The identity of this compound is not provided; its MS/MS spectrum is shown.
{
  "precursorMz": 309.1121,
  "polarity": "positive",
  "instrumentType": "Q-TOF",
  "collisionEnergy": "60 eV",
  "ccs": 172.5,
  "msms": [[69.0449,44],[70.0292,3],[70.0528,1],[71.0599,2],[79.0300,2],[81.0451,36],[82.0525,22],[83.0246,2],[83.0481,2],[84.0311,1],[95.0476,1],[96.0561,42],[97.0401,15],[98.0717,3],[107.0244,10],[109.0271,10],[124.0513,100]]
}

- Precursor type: [M+H]+
- Best-matching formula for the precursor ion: C14H18ClN4O2+
- Empirical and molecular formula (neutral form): C14H17ClN4O2
- Translate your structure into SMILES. CC(CNC(=O)Nc1cnn(C)c1)Oc1cccc(Cl)c1
- Name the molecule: 1-[2-(3-chlorophenoxy)propyl]-3-(1-methyl-1H-pyrazol-4-yl)urea
